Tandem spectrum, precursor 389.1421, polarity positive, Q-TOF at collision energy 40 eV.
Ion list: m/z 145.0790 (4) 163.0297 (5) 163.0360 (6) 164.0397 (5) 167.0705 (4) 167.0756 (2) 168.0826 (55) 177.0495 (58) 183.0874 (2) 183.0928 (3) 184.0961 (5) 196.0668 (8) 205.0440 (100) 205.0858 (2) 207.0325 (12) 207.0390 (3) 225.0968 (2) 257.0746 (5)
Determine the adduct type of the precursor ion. [M+H]+. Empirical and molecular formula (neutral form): C22H20N4OS. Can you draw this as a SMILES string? Cn1c(SCC(=O)NCc2ccc(-c3ccncc3)cc2)nc2ccccc21.
